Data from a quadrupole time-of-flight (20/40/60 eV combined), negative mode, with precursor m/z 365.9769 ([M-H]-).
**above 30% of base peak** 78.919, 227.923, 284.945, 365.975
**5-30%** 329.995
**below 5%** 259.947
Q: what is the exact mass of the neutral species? 366.9835
Precursor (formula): C13H10BrClN5O-
Base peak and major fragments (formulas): 284.945 C10H7BrClN2O-, 227.923 C8H4BrClN-, 78.919 Br-
The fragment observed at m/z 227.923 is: C8H4BrClN-
m/z 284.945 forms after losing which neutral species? C3H3N3
Which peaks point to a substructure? 78.919 = bromide
Neutral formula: C13H11BrClN5O
Rings/DBs: 10
Q: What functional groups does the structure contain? amide, benzene ring, indole, aryl chloride, aryl bromide
Enter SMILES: CN(Cc1nnc[nH]1)C(=O)c1[nH]c2ccc(Br)cc2c1Cl
